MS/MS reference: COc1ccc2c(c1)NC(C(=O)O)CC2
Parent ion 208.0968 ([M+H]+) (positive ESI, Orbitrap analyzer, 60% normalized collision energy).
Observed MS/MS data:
79.054;11
91.054;9
93.057;55
95.049;19
103.054;15
104.049;13
106.065;10
109.065;9
118.065;19
119.073;34
125.060;16
130.065;47
131.073;53
132.044;18
134.060;23
136.076;100
146.060;28
147.068;62
160.076;9
162.091;56
